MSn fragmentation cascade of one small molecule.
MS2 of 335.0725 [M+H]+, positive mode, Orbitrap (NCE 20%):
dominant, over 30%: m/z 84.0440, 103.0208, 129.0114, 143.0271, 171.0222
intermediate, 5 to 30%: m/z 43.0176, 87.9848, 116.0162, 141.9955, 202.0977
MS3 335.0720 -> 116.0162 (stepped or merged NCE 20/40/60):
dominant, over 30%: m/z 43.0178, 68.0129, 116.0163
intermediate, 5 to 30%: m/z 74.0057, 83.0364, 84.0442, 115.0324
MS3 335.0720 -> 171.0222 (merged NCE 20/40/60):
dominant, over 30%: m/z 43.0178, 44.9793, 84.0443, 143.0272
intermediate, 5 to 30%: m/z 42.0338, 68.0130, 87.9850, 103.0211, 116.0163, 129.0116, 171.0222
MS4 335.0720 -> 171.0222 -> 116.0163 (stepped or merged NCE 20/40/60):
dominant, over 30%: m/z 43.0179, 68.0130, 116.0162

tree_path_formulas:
C13H12FN6O2S+ -(C7H5FN4)-> C6H7N2O2S+ -(C2HNO)-> C4H6NOS+
1. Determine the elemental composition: C13H11FN6O2S
2. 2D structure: Cc1cc(NC(=O)CSc2nnnn2-c2ccccc2F)no1
